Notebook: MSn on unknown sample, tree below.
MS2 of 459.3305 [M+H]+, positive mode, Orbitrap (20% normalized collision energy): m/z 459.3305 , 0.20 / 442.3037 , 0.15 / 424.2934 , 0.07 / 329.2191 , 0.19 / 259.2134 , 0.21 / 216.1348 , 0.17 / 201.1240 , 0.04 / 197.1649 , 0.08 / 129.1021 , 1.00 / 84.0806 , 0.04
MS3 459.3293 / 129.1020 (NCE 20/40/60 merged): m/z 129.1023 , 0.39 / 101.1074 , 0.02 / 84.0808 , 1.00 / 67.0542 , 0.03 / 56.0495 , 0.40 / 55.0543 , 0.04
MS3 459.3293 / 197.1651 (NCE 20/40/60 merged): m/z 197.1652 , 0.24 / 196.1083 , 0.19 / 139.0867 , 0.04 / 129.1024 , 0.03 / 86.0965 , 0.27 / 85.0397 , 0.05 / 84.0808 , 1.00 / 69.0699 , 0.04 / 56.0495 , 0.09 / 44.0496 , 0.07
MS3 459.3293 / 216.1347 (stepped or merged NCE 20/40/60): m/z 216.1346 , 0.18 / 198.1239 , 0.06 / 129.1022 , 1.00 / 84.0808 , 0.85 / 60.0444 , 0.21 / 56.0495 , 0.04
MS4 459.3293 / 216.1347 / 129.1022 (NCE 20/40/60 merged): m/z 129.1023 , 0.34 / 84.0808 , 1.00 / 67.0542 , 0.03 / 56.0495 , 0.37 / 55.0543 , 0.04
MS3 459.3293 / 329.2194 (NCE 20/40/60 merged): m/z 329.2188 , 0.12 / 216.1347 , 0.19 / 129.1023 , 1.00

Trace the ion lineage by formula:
C21H43N6O5+, minus C15H30N4O4 gives C6H13N2O+
C21H43N6O5+, minus C10H22N4O4 gives C11H21N2O+
C21H43N6O5+, minus C12H25N3O2 gives C9H18N3O3+, minus C3H5NO2 gives C6H13N2O+
C21H43N6O5+, minus C6H14N2O gives C15H29N4O4+
FORMULA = C21H42N6O5
SMILES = CC(C)CC(N)C(=O)NC(CO)C(=O)NC(CCCCN)C(=O)NC(CC(C)C)C(N)=O
NAME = LSKL, Inhibitor of Thrombospondin (TSP-1)
